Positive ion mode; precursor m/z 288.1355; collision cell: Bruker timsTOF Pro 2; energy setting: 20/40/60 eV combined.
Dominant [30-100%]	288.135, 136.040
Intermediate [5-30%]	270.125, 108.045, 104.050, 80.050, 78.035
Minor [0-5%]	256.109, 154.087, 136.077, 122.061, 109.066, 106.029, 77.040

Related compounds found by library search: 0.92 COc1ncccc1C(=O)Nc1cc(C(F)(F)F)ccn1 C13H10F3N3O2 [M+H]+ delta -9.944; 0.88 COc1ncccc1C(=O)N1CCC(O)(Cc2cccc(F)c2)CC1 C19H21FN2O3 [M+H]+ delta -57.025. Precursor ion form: [M+H]+. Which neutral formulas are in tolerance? C12H24ClF2NS (-1.3 ppm), C15H17N3O3 (+4.3 ppm), C8H14FN9O2 (+9.7 ppm); 28 CHNOPSFCl formulas within 10 ppm. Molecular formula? C15H17N3O3. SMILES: COCCc1ccnc(NC(=O)c2cccnc2OC)c1.
